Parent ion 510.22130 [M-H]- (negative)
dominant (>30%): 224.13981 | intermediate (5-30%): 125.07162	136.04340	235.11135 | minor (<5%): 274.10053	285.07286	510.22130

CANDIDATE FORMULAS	C23H37N5O4S2 (-0.2 ppm), C23H29N9O5 (-1.2 ppm), C17H38N9O3PS2 (+1.8 ppm); 137 CHNOPSFCl formulas within 5 ppm
FORMULA	C23H37N5O4S2
SMILES	O=S(=O)(CCNCC)NCC1(c2ccccc2)SC(NC(=O)C(C)(C)C)=NN1C(=O)C(C)(C)C
NAME	Litronesib
INSTRUMENT	Orbitrap ID-X
COLLISION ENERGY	30% (normalized)
